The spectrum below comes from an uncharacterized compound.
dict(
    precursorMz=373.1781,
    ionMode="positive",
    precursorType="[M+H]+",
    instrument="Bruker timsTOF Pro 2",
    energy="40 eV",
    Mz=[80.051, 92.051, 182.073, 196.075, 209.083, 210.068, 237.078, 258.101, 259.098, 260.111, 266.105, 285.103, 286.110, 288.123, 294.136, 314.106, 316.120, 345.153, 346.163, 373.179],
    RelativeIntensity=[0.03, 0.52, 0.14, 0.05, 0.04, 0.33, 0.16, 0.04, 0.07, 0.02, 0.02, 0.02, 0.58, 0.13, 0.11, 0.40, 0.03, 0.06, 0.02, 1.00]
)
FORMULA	C21H20N6O
SMILES	CCN(C)C(=O)c1cc(-c2cccnc2)nc2c1cnn2Cc1cccnc1
